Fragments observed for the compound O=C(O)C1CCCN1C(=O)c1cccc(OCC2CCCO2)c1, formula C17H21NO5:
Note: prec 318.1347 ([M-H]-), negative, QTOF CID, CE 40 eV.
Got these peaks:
mz,intensity,formula
92.0260,118,C6H4O-
121.0286,38,C7H5O2-
160.0406,29,C9H6NO2-
177.0920,137,C11H13O2-
188.0717,466,C11H10NO2-
190.0873,999,C11H12NO2-
246.1132,64,C14H16NO3-
CCS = 175.0
